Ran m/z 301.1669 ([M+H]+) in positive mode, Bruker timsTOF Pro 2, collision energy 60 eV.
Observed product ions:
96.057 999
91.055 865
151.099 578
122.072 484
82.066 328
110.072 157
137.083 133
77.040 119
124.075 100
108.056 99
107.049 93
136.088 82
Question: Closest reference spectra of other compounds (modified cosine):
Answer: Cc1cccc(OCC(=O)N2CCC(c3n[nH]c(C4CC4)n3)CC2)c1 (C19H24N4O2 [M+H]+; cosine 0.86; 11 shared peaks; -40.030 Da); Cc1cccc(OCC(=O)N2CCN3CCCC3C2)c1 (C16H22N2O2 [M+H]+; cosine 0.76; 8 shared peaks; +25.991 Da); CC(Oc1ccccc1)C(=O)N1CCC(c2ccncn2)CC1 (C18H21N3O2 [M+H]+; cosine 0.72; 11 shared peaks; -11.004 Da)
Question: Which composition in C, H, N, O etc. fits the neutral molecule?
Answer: C16H20N4O2
Question: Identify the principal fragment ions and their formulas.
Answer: 151.099 C7H11N4+; 137.083 C6H9N4+; 122.072 C6H8N3+; 110.072 C5H8N3+; 96.057 C4H6N3+; 91.055 C7H7+; 82.066 C5H8N+; 77.040 C6H5+
Question: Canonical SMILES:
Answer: Cc1ccc(OCC(=O)N2CCC(c3nnc[nH]3)CC2)cc1
Question: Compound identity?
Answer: 2-(4-methylphenoxy)-1-[4-(4H-1,2,4-triazol-3-yl)piperidin-1-yl]ethan-1-one
